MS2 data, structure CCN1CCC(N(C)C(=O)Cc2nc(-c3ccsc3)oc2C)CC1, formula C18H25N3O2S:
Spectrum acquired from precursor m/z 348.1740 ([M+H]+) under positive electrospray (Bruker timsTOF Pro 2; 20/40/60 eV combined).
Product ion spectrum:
mass|Abund
348.1746|100
112.1127|67
206.0282|32
178.0328|7
143.1549|7
84.0815|6
110.9906|6
110.0067|3
